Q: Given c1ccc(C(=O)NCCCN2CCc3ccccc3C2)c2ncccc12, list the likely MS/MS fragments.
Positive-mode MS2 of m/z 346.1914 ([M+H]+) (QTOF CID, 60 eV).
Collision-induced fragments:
101.0389, 0.04 [C8H5+]; 128.0499, 0.41 [C9H6N+]; 146.0971, 0.03 [C10H12N+]; 155.0608, 0.54 [C10H7N2+]; 156.0449, 1.00 [C10H6NO+]
Ion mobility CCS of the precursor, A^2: 184.5
